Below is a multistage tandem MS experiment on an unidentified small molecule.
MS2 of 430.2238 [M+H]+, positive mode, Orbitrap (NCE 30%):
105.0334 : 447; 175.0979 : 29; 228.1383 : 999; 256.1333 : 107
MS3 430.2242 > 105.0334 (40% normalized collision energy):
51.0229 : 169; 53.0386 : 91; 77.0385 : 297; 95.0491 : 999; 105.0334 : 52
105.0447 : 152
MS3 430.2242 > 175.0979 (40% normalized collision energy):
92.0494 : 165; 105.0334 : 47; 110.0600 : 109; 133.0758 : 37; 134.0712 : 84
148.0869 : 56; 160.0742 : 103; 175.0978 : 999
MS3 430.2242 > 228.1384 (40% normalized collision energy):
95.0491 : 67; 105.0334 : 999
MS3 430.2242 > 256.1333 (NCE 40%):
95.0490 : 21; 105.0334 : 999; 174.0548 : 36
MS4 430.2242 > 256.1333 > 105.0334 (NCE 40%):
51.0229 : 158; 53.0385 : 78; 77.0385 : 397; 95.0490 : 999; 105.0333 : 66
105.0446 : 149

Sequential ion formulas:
C25H28N5O2+ -(C18H23N5O)-> C7H5O+
C25H28N5O2+ -(C16H17NO2)-> C9H11N4+
C25H28N5O2+ -(C10H10N4O)-> C15H18NO+
C25H28N5O2+ -(C9H10N4)-> C16H18NO2+ -(C9H13NO)-> C7H5O+
{"formula": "C25H27N5O2", "smiles": "Cn1cnnc1-c1cccc(NC(=O)C2CC3CCCCC3N2C(=O)c2ccccc2)c1"}
